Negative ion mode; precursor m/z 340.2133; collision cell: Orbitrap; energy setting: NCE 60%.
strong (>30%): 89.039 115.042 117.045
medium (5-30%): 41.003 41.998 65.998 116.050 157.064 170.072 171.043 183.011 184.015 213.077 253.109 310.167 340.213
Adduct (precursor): [M-H]-
Identify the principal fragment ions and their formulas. 310.167 C17H20N5O-; 253.109 C14H13N4O-; 213.077 C11H9N4O-; 41.998 CNO-; 41.003 C2HO-
Any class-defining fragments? 41.998 = cyanate
Which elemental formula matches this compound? C19H27N5O
Calculate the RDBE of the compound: 9
Annotation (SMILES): CC(C)N(C)CC1CCN(C(=O)c2n[nH]nc2-c2ccccc2)CC1
